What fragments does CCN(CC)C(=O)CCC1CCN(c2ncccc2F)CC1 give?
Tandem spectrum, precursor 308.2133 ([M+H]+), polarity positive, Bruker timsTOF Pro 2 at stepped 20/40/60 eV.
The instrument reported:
72.0446, int 5
74.0967, int 17
96.0249, int 13
100.0759, int 10
113.0512, int 6
125.0516, int 56
151.0674, int 5
184.1708, int 10
196.1706, int 9
217.1143, int 6
235.1247, int 20
308.2142, int 100
CCS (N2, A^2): 168.5
